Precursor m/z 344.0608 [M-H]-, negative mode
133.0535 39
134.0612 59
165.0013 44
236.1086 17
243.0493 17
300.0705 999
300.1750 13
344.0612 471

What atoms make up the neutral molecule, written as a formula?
C17H15NO5S
Top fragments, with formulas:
300.0705 C16H14NO3S-; 165.0013 C8H5O2S-; 134.0612 C8H8NO-; 133.0535 C8H7NO-
From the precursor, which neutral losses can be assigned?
CO2 (carbon dioxide) to 300.0705
Report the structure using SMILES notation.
CN(C(=O)c1ccc(C(=O)O)cc1)C1CS(=O)(=O)c2ccccc21
Compound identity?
4-[(1,1-dioxo-2,3-dihydro-1lambda6-benzothiophen-3-yl)(methyl)carbamoyl]benzoic acid
MS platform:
Bruker timsTOF Pro 2
Which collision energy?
20 eV
CCS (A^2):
189.6
